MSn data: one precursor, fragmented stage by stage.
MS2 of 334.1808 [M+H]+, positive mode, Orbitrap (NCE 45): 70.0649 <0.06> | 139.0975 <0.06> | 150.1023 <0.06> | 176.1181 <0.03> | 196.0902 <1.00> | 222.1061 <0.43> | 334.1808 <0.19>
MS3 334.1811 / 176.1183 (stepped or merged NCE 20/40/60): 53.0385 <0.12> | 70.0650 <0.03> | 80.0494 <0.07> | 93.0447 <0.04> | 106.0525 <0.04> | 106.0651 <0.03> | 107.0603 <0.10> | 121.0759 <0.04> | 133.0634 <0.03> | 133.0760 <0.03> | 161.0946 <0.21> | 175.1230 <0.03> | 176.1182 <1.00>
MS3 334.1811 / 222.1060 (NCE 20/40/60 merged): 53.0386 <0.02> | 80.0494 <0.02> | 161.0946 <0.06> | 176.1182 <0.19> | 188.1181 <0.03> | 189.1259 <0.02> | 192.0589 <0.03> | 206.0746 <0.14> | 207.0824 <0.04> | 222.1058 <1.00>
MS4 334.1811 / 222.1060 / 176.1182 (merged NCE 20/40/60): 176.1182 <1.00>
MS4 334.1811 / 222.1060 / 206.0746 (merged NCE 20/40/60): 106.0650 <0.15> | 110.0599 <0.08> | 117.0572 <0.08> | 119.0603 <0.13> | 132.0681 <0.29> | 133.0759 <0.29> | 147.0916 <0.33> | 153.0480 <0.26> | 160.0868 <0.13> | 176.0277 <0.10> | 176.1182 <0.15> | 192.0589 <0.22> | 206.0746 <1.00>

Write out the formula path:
C15H24N7S+, minus C5H10N4S gives C10H14N3+
C15H24N7S+, minus C4H8N4 gives C11H16N3S+, minus CH2S gives C10H14N3+
C15H24N7S+, minus C4H8N4 gives C11H16N3S+, minus CH4 gives C10H12N3S+
FORMULA	C15H23N7S
SMILES	CCc1cc(N2CCN(CCn3nccn3)CC2)nc(SC)n1
